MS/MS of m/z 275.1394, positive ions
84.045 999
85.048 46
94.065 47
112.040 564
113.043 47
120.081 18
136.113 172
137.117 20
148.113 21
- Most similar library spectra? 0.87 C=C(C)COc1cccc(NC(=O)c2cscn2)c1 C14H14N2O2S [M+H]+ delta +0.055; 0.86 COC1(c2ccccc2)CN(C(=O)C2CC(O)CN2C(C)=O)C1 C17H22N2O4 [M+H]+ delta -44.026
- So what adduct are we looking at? [M+H]+
- Formula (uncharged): C15H18N2O3
- Top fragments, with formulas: 136.113 C9H14N+; 112.040 C5H6NO2+; 94.065 C6H8N+; 84.045 C4H6NO+
- Predicted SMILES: CC(C)c1ccc(NC(=O)CN2C(=O)CCC2=O)cc1
- Name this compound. 2-(2,5-dioxopyrrolidin-1-yl)-N-[4-(propan-2-yl)phenyl]acetamide
- Which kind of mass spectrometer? Bruker timsTOF Pro 2
- Which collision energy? 40 eV
- Collision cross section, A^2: 171.0
